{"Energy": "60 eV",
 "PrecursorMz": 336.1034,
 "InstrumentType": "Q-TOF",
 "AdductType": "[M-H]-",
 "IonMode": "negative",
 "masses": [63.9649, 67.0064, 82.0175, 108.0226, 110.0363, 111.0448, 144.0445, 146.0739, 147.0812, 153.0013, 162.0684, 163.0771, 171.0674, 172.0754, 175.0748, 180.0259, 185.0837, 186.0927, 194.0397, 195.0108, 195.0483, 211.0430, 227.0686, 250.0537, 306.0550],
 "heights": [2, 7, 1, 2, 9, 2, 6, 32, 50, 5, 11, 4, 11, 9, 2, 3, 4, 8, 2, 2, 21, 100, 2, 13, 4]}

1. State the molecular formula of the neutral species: C15H19N3O4S
2. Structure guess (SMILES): c1cc(S(=O)(=O)Nc2cc(OC)nn2C)cc2c1OC(C)(C)C2
